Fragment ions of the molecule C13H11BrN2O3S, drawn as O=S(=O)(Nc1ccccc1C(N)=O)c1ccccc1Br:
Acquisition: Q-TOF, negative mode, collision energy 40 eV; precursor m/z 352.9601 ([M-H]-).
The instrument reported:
mz,intensity
78.9195,999
91.0443,50
92.0498,36
117.0458,139
134.0468,46
166.0661,282
218.9126,37
230.0279,161
273.0352,43
309.9541,28
334.9513,49
352.9608,190
